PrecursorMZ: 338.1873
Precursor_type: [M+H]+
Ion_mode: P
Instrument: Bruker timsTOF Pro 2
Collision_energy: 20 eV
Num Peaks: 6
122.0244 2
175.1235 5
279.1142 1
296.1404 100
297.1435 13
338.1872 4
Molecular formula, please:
C20H23N3O2
What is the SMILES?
CC(C)Oc1ccc(C(=O)N2CCN(C3CC3)c3ccccc32)cn1
